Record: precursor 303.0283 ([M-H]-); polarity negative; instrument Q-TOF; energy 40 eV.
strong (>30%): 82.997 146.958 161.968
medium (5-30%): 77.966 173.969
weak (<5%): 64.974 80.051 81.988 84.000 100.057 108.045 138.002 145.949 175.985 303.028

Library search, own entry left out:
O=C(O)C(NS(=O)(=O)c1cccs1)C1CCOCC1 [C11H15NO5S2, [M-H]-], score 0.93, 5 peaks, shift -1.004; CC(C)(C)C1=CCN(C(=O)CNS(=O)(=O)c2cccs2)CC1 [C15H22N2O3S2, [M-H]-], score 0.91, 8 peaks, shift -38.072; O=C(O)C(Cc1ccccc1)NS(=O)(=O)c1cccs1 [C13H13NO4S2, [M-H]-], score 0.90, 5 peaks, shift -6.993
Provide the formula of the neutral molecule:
C11H13FN2O3S2
Resolved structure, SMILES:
O=C(CNS(=O)(=O)c1cccs1)N1CCC=C(F)C1
Name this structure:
N-[2-(5-fluoro-1,2,3,6-tetrahydropyridin-1-yl)-2-oxoethyl]thiophene-2-sulfonamide
